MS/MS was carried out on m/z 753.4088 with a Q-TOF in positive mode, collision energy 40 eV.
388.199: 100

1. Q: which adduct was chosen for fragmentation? [2M+Na]+
2. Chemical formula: C22H27N3O2
3. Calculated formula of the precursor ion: C44H54N6NaO4+
